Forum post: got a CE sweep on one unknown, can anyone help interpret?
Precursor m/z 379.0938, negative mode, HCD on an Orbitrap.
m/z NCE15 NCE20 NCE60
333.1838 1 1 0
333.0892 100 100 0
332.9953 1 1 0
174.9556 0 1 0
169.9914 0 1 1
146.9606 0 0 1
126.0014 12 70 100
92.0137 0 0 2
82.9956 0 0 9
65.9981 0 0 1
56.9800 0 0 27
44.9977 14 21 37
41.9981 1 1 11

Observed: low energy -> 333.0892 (C14H16F3N2O2S-) base peak; high energy -> 126.0014 (C5H4NOS-) base peak.
Question: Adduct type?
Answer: [M+HCOO]-
Question: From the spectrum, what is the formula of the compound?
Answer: C14H17F3N2O2S
Question: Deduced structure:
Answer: c1cc(C(N)=O)sc1C(=O)NCC1CCC(C(F)(F)F)CC1
